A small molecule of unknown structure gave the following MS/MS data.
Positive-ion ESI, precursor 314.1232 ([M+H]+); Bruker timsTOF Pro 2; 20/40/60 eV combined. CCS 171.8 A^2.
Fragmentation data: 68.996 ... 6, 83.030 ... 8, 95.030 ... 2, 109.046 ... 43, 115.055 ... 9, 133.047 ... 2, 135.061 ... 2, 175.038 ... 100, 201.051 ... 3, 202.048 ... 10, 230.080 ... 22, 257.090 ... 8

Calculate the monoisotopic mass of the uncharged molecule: 313.1150. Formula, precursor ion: C13H15F3N5O+. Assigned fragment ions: 230.080 C11H11F3NO+, 202.048 C9H7F3NO+, 175.038 C8H6F3O+. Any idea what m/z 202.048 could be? C9H7F3NO+. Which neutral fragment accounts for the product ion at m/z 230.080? C2H4N4. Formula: C13H14F3N5O. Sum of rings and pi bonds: 8. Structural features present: secondary amine; benzene ring; trifluoromethyl. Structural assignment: c1cc(OC(F)(F)F)cc(C2(NCc3nnnn3C)CC2)c1.
